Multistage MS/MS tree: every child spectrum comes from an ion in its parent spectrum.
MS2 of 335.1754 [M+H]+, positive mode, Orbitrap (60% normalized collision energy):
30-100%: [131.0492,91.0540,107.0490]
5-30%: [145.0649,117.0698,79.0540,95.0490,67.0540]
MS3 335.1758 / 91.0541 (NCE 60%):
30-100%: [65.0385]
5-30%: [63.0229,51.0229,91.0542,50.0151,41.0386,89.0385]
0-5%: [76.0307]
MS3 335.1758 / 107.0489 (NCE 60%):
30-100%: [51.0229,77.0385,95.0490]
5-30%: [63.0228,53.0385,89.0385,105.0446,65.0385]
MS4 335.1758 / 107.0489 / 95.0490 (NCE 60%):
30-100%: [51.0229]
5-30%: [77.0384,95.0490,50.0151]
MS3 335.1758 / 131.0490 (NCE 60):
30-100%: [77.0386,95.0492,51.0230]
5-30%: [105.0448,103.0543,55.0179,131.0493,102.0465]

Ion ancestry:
C21H23N2O2+, minus C14H16N2O2 gives C7H7+
C21H23N2O2+, minus C14H16N2O gives C7H7O+, minus C gives C6H7O+
C21H23N2O2+, minus C12H16N2O gives C9H7O+
Anyone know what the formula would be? C21H22N2O2. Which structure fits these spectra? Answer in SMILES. N#Cc1ccc(OCCNC2CC3(CCC3)Oc3ccccc32)cc1.
